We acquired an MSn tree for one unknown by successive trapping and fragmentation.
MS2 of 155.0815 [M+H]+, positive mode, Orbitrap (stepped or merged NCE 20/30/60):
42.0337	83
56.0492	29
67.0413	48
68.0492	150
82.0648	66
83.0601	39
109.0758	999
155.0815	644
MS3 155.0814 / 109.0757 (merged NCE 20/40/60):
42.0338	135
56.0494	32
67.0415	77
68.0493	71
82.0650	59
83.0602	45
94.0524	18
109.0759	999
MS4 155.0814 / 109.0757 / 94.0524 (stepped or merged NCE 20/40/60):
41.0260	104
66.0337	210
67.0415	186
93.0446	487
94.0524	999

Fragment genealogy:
C7H11N2O2+, minus CH2O2 gives C6H9N2+, minus CH3 gives C5H6N2+
Question: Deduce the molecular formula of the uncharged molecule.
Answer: C7H10N2O2
Question: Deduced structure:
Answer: c1(C(C)C(=O)O)cnn(C)c1
